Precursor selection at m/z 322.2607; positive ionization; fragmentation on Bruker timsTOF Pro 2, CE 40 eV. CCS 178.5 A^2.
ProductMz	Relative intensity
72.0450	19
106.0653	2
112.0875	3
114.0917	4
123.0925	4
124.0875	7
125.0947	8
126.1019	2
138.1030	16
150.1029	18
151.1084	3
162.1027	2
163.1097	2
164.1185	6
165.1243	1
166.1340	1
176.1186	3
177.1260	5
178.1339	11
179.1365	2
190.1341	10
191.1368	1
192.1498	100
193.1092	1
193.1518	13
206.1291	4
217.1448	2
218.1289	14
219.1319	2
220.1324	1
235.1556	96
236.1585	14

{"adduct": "[M+H]+", "formula": "C17H31N5O", "smiles": "C1CN(C(=O)N(CC)C(C)C)CCC1Cc1n[nH]c(C(C)C)n1"}
